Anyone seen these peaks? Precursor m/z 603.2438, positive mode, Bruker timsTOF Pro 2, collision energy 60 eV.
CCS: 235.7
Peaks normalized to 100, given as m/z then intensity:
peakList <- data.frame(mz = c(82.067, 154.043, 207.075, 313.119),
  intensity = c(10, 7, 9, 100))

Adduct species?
[2M+Na]+
Anyone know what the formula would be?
C15H18N2O4
Predicted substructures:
amide, benzene ring, morpholine
Inferred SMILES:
C(=O)(C1CCc2ccccc2O1)N1CCOCC1C(N)=O
